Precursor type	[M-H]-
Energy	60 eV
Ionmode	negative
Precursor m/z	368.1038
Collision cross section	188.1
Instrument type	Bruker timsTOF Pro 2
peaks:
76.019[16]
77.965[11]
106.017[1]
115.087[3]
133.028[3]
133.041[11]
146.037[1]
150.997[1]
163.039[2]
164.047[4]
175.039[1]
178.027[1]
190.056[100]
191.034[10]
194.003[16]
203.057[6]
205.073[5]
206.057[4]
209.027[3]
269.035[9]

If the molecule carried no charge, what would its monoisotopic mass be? 369.1107. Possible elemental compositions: C14H16F5N3O3 (-0.3 ppm), C19H19ClF3NO (+0.9 ppm), C14H19N5O5S (+1.0 ppm), C14H16FN5O6 (+7.1 ppm); 107 CHNOPSFCl formulas within 10 ppm. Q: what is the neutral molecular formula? C14H19N5O5S. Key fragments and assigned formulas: 269.035 C9H9N4O4S-; 194.003 C7H4N3O2S-; 77.965 NO2S-. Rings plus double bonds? 8. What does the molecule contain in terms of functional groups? amide; sulfonamide; pyridine; pyrimidine. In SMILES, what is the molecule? CC(C)NC(=O)CNS(=O)(=O)c1cnc2c(c1)c(=O)n(C)c(=O)n2C.
